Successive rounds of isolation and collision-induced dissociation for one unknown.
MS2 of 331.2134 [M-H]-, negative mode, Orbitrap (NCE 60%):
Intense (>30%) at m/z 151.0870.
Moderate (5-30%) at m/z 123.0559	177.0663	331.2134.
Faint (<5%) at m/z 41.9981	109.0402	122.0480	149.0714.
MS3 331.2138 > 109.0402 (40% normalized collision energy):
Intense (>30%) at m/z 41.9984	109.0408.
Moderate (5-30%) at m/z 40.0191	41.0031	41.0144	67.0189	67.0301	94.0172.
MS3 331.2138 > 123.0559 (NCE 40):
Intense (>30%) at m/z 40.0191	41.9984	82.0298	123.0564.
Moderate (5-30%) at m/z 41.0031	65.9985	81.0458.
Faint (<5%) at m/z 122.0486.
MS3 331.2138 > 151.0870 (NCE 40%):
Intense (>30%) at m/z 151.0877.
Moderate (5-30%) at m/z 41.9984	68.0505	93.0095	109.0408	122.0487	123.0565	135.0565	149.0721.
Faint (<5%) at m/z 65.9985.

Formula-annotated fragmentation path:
C18H27N4O2- -(C13H22N2O)-> C5H5N2O-
C18H27N4O2- -(C10H16N2O)-> C8H11N2O-
Formula: C18H28N4O2
Smiles: Cc1nc(C(C)C)[nH]c(=O)c1C(=O)NC1C2CCCC1CC(N)C2
